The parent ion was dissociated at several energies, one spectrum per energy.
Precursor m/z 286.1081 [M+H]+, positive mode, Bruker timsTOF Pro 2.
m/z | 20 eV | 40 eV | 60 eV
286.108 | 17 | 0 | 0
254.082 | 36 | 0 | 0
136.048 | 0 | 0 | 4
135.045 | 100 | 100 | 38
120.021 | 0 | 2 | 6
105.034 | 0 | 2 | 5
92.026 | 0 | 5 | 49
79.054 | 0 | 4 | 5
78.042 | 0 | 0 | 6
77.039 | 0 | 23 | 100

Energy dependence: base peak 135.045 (C8H7O2+) at low CE -> 77.039 (C6H5+) at high CE.
1. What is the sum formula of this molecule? C16H15NO4
2. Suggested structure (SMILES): COC(=O)c1cccc(NC(=O)c2ccccc2OC)c1
